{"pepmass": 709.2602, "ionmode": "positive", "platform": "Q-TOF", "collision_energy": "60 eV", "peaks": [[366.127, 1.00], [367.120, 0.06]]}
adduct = [2M+Na]+
formula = C15H22FN3O3S
